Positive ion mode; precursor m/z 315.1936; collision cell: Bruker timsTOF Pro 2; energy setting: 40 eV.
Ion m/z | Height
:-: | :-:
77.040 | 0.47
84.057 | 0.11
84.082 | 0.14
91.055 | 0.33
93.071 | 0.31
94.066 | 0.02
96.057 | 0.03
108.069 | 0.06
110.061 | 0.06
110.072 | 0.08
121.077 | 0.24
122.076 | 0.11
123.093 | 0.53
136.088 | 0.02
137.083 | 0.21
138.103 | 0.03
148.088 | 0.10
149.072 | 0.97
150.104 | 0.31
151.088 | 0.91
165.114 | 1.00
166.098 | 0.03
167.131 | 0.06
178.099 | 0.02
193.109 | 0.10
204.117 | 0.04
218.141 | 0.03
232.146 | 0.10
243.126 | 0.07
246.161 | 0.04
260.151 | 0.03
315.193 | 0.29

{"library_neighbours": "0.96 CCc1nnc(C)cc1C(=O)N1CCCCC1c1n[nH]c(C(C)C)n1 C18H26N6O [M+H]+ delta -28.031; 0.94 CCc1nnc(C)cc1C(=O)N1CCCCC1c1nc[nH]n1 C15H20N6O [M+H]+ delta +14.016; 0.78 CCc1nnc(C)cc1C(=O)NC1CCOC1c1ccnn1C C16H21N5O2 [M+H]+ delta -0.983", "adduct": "[M+H]+", "neutral_mass": "314.1855", "formula": "C16H22N6O", "diagnostic_ions": "84.082 = tetrahydropyridinium (piperidine type)", "groups": "amide, piperidine", "name": "3-ethyl-6-methyl-4-[2-(5-methyl-1H-1,2,4-triazol-3-yl)piperidine-1-carbonyl]pyridazine", "smiles": "CCc1nnc(C)cc1C(=O)N1CCCCC1c1n[nH]c(C)n1"}
